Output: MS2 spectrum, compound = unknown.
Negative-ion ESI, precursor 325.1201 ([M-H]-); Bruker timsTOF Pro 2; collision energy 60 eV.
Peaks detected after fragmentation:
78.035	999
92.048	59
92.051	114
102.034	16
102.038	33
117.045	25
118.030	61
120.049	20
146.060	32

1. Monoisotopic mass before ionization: 326.1267
2. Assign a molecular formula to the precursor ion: C18H17N2O4-
3. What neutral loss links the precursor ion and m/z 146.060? C9H9NO3
4. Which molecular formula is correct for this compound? C18H18N2O4
5. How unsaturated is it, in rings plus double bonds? 11
6. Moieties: carboxylic acid; amide; benzene ring; pyridine
7. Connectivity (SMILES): O=C(O)c1cccc(C(=O)NC2CCCOC2c2ccncc2)c1
